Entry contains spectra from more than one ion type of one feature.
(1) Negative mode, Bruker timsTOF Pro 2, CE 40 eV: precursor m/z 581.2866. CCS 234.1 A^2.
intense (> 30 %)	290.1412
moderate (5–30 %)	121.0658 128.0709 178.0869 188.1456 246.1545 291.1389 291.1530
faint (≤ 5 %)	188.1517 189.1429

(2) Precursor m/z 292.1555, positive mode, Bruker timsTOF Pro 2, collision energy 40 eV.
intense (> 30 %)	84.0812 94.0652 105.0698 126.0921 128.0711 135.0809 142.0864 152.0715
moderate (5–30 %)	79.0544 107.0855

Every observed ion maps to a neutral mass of 291.1469 from 581.2866 as [2M-H]-, 291.1482 from 292.1555 as [M+H]+.
Formula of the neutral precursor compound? C16H21NO4. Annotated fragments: from the [M+H]+ precursor, 135.0809 C9H11O+; 128.0711 C6H10NO2+; 126.0921 C7H12NO+; 105.0698 C8H9+; 84.0812 C5H10N+. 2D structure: Cc1ccc(OCC(=O)N2CCCC(C(=O)O)C2)cc1C.
